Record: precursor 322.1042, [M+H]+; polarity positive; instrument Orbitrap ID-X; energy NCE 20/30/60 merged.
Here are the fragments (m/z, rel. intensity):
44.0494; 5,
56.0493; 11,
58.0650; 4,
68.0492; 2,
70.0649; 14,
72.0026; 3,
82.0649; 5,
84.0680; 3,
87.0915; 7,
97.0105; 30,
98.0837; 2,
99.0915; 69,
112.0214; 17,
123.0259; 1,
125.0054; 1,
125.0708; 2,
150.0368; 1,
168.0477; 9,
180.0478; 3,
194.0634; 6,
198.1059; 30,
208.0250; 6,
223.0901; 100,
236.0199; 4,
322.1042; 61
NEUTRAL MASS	321.0970
PRECURSOR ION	C15H20N3OS2+
FRAGMENTS	223.0901 C11H15N2OS+, 99.0915 C5H11N2+, 97.0105 C5H5S+
FORMULA	C15H19N3OS2
RDBE	8
GROUPS	amide, tertiary amine, piperazine, thiophene, thiazole
SMILES	Cc1csc(CN2CCN(C(=O)Cc3cccs3)CC2)n1
